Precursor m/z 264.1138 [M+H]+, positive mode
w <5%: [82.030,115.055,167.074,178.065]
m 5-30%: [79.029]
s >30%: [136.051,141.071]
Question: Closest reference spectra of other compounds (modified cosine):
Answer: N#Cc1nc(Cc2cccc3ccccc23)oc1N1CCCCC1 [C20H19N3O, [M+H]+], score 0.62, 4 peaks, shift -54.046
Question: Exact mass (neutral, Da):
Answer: 263.1059
Question: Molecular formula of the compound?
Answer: C16H13N3O
Question: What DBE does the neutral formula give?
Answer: 12
Question: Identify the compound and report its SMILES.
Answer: c1cccc2c(Cc3nc(C#N)c(NC)o3)cccc12
Question: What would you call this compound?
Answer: 5-(methylamino)-2-[(naphthalen-1-yl)methyl]-1,3-oxazole-4-carbonitrile
Question: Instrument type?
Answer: Bruker timsTOF Pro 2
Question: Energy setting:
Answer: 40 eV
